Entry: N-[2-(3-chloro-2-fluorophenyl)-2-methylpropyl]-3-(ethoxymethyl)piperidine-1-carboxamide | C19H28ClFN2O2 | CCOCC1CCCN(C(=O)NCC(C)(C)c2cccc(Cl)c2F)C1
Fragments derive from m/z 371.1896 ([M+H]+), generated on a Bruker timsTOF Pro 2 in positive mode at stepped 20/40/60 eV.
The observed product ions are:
  (96.082, 3) "C6H10N+"
  (98.097, 35) "C6H12N+"
  (116.072, 5)
  (124.076, 5) "C7H10NO+"
  (126.092, 10) "C7H12NO+"
  (142.087, 5) "C7H12NO2+"
  (143.006, 11)
  (144.139, 54) "C8H18NO+"
  (170.118, 26) "C9H16NO2+"
  (325.149, 10) "C17H23ClFN2O+"
  (371.190, 100) "C19H29ClFN2O2+"
